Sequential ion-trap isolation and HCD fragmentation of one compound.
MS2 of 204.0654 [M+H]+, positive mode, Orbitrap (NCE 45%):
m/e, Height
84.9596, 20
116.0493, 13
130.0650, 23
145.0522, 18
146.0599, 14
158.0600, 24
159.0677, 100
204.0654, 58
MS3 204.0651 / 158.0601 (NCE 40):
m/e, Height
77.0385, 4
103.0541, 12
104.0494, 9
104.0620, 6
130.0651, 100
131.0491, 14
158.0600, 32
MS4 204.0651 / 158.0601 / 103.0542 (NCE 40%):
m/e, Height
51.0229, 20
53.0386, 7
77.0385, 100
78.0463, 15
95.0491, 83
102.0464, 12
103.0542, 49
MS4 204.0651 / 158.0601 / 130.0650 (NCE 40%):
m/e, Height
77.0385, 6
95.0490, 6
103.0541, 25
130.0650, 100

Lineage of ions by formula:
C11H10NO3+, minus CH2O2 gives C10H8NO+, minus C2HNO gives C8H7+
C11H10NO3+, minus CH2O2 gives C10H8NO+, minus CO gives C9H8N+
Q: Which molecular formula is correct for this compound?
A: C11H9NO3
Q: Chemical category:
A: Organoheterocyclic compounds > Quinolines and derivatives
Q: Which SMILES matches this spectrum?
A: O=C(O)Cn1ccc(=O)c2ccccc21
